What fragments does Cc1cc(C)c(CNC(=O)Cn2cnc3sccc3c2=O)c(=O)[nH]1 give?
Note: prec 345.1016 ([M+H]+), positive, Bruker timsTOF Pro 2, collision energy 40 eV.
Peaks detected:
# +++ (> 30 %)
136.0761
# ++ (5–30 %)
108.0810 135.0015 165.0122 193.0077
# + (≤ 5 %)
93.0576 124.0765
Ion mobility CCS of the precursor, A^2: 179.1
